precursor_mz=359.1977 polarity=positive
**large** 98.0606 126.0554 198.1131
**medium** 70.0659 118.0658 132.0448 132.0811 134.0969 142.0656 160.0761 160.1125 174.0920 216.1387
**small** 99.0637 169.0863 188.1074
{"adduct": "[M+H]+", "candidate_formulas": "C16H33F2O2PS (-0.8 ppm), C20H26N2O4 (+3.3 ppm), C12H31ClN6O2S (-3.8 ppm), C15H26F4N2O3 (+6.9 ppm); 54 CHNOPSFCl formulas within 10 ppm", "formula": "C20H26N2O4", "rdbe": "9", "smiles": "CC(C)C(OC(=O)C1CCC(=O)NC1)C(=O)N1CCCc2ccccc21", "instrument": "Bruker timsTOF Pro 2", "collision_energy": "40 eV", "ccs": "180.8"}
